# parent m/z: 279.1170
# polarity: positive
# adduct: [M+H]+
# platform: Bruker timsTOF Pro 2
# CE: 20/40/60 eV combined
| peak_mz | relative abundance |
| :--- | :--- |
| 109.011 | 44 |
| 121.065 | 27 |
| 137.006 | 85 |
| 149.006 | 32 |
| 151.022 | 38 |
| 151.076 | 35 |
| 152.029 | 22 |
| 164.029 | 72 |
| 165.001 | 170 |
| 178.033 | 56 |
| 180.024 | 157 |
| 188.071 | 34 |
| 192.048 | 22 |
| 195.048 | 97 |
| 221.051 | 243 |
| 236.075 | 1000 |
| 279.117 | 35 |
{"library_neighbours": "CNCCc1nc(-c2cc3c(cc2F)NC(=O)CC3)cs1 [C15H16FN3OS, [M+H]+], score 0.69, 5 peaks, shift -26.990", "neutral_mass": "278.1089", "formula": "C14H18N2O2S", "precursor_ion": "C14H19N2O2S+", "rdbe": "7", "smiles": "C(CNC)c1nc(-c2ccc(OC)cc2OC)cs1"}
